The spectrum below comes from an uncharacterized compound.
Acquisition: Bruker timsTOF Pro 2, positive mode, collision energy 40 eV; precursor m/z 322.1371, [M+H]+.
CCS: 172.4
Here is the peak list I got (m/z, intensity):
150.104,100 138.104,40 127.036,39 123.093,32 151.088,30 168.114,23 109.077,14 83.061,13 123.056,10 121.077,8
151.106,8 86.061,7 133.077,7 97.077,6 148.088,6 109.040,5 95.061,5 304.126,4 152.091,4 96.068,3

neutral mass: 321.1289
precursor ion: C16H18F2N3O2+
fragments: 304.126 C16H16F2N3O+; 127.036 C7H5F2+; 97.077 C5H9N2+; 86.061 C4H8NO+; 83.061 C4H7N2+
neutral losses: H2O (water) to 304.126
formula: C16H17F2N3O2
rdbe: 9
groups: amide; benzene ring; imidazole; aryl fluoride
smiles: O=C(Cc1ccc(F)c(F)c1)NC1CCOC1c1nccn1C
